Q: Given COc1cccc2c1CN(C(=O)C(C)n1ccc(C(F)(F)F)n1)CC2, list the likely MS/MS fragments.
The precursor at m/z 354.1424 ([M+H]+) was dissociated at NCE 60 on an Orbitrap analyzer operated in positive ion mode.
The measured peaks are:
91.0541; 34,
105.0697; 8,
107.0491; 6,
115.0542; 9,
117.0697; 9,
119.0854; 7,
131.0728; 10,
132.0570; 7,
132.0806; 6,
135.0804; 29,
143.0415; 100,
147.0677; 36,
147.0805; 20,
158.0725; 7,
160.0756; 28,
161.0521; 17,
162.0912; 85,
163.0477; 55,
164.1070; 9,
190.1226; 21
